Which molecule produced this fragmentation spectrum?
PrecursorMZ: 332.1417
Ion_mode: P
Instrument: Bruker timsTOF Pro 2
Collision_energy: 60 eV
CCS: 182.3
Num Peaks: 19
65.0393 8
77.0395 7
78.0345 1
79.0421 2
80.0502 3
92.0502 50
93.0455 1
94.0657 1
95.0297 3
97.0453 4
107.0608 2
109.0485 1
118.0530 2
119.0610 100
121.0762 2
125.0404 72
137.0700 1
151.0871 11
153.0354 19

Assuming [M+H]+, what neutral mass results? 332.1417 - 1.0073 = 331.1344 Da.
55 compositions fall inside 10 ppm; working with C17H18FN3O3 (+3.6 ppm; RDBE 10).
Diagnostic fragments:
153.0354 C8H6FO2+, loss of C9H13N3O
151.0871 C8H11N2O+, loss of C9H8FNO2
125.0404 C7H6FO+, loss of C10H13N3O2
97.0453 C6H6F+, loss of C11H13N3O3
95.0297 C6H4F+, loss of C11H15N3O3
Fragment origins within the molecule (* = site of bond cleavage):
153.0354 *Cc1ccc(C(=O)O)cc1F
125.0404 *C(=O)c1ccc(*)c(F)c1
97.0453 *c1ccc(*)c(F)c1
95.0297 *c1ccc(*)c(F)c1
It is 3-fluoro-4-{[2-(methoxymethyl)-5H,6H,7H,8H-pyrido[4,3-d]pyrimidin-6-yl]methyl}benzoic acid, C17H18FN3O3; SMILES string Fc1cc(C(=O)O)ccc1CN1CCc2nc(COC)ncc2C1.
